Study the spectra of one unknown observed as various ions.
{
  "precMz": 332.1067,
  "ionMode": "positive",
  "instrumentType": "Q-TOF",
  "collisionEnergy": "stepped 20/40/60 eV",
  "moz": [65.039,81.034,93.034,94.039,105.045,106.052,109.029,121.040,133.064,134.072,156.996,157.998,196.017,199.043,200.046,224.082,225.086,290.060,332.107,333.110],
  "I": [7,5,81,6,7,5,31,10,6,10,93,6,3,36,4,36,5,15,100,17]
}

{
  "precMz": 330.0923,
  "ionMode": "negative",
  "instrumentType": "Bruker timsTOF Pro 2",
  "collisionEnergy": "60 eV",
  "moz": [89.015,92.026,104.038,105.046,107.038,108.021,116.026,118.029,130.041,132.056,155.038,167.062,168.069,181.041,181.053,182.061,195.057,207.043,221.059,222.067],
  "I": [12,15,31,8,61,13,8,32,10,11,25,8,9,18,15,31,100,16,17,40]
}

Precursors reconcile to 331.0994 from 332.1067 as [M+H]+; 331.0996 from 330.0923 as [M-H]-.
Candidate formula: C16H17N3O3S. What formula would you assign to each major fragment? from the [M-H]- precursor, 132.056 C7H6N3-, 130.041 C7H4N3-, 116.026 C6H2N3-, 105.046 C6H5N2-, 104.038 C6H4N2-. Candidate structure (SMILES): c1cc(OC(C)C)ccc1S(=O)(=O)Nc1cc(C#N)cc(C)n1. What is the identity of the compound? N-(4-cyano-6-methylpyridin-2-yl)-4-(propan-2-yloxy)benzene-1-sulfonamide.
